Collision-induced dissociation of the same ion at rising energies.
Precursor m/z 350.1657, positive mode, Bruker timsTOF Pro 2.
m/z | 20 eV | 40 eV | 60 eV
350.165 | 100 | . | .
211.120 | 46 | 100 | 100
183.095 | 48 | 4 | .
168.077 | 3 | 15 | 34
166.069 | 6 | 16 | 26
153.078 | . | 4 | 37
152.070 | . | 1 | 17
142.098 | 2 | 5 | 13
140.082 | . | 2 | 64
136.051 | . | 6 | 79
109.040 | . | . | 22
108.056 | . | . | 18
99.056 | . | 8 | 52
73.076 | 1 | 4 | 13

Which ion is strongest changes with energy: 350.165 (C16H24N5O2S+) at the low end, 211.120 (C9H15N4O2+) at the high end.
What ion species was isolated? [M+H]+. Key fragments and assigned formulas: 211.120 C9H15N4O2+, 183.095 C9H15N2S+, 168.077 C7H10N3O2+, 166.069 C9H12NS+, 153.078 C6H9N4O+, 142.098 C6H12N3O+, 140.082 C6H10N3O+, 136.051 C6H6N3O+. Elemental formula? C16H23N5O2S. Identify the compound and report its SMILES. COCCn1cc(NC(=O)NCCN2CCc3sccc3C2)cn1.
